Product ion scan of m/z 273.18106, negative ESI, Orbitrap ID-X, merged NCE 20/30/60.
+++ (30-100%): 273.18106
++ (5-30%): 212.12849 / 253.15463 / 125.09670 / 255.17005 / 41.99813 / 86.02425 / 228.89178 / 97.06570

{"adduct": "[M-H]-", "formula": "C13H26N2O4", "fragments": "255.17005 C13H23N2O3-, 212.12849 C11H18NO3-, 125.09670 C8H13O-, 97.06570 C6H9O-, 86.02425 C3H4NO2-, 41.99813 CNO-", "diagnostic_ions": "41.99813 = cyanate", "class": "Amines", "smiles": "OCCNC(=O)CCCCCCCC(=O)NCCO", "name": "Adelmidrol"}
